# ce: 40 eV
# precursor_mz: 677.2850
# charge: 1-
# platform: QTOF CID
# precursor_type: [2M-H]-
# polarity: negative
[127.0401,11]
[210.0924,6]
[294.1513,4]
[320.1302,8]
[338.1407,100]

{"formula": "C20H21NO4", "fragments": "338.1407 C20H20NO4-; 320.1302 C20H18NO3-; 294.1513 C19H20NO2-; 210.0924 C14H12NO-; 127.0401 C6H7O3-", "name": "3-{[3-(2,3-dihydro-1-benzofuran-5-yl)phenyl]carbamoyl}-2,2-dimethylpropanoic acid", "smiles": "CC(C)(CC(=O)Nc1cccc(-c2ccc3c(c2)CCO3)c1)C(=O)O"}
